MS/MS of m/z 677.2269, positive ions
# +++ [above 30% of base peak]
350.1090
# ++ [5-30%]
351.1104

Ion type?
[2M+Na]+
Based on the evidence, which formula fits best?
C15H16F3N3O2
Instrument:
Bruker timsTOF Pro 2
Which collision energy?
40 eV
CCS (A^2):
279.5
